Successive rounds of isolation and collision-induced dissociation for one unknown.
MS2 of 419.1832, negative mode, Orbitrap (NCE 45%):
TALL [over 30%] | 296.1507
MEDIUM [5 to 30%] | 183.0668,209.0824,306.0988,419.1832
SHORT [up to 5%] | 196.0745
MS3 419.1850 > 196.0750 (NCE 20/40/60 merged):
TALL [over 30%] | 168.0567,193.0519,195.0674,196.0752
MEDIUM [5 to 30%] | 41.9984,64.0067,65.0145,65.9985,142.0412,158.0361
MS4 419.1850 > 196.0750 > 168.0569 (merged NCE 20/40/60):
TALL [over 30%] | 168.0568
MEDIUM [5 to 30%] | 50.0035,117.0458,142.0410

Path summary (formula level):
C22H23N6O3- -(C11H15N2O3)-> C11H8N4- -(CH2N)-> C10H6N3-
1. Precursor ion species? [M-H]-
2. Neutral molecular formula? C22H24N6O3
3. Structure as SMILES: Nc1c(C(=O)NCc2ccco2)c2nc3ccccc3nc2n1CCN1CCOCC1
